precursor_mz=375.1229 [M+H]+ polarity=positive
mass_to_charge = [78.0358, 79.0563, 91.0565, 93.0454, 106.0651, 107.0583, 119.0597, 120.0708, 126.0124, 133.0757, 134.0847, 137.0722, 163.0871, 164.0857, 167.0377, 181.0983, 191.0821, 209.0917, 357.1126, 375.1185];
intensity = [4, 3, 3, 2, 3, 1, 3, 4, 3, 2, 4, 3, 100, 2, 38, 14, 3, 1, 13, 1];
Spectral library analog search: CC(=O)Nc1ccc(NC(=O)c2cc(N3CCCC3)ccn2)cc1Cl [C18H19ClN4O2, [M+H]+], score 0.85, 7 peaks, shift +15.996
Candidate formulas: C16H24ClN2O4P (-1.6 ppm), C18H19ClN4O3 (+2.8 ppm), C13H25ClF2N4S2 (-5.6 ppm); 129 CHNOPSFCl formulas within 10 ppm
Which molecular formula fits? C18H19ClN4O3
Key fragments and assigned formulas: 357.1126 C18H18ClN4O2+, 167.0377 C8H8ClN2+, 163.0871 C9H11N2O+, 134.0847 C8H10N2+, 119.0597 C7H7N2+
Translate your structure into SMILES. CC(=O)Nc1ccc(NC(=O)c2cc(N3CCOCC3)ccn2)cc1Cl
Instrument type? Bruker timsTOF Pro 2
Collision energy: 40 eV
Collision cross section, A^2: 278.8
